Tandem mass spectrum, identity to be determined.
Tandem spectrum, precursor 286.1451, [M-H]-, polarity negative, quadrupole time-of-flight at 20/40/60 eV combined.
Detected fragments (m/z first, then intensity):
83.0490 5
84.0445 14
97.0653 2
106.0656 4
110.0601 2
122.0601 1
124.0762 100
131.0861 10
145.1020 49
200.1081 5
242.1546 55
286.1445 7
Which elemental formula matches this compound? C17H21NO3
Proposed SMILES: Cc1ccccc1C1CC(C)N(C(=O)C2(C(=O)O)CC2)C1
